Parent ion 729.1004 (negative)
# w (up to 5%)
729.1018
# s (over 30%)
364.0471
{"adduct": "[2M-H]-", "formula": "C14H14F3NO5S", "instrument": "Bruker timsTOF Pro 2", "collision_energy": "20 eV", "ccs": "242.3"}
